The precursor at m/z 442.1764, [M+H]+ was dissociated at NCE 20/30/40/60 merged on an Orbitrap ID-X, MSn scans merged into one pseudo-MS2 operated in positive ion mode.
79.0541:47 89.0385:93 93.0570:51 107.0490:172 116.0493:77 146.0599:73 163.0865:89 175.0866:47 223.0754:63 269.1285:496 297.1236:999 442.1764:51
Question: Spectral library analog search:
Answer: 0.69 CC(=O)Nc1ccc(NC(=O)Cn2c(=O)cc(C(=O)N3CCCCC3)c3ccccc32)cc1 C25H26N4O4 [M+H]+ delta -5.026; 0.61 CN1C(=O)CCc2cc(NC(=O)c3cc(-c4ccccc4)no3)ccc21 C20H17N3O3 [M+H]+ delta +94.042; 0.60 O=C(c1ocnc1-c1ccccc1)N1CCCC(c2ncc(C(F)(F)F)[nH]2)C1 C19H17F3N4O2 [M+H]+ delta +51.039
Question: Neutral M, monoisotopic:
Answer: 441.1689
Question: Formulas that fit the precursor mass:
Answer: C26H23N3O4 (+0.6 ppm), C17H32ClN3O6S (-2.1 ppm), C15H31ClF3N3O4S (+3.5 ppm), C24H28FN3S2 (-4.0 ppm); 94 CHNOPSFCl formulas within 5 ppm
Question: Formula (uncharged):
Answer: C26H23N3O4
Question: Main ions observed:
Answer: 297.1236 C17H17N2O3+; 269.1285 C16H17N2O2+; 107.0490 C7H7O+
Question: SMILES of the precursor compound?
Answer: COc1ccc(C=NNC(=O)COc2ccccc2)cc1COc1cccc2cccnc12
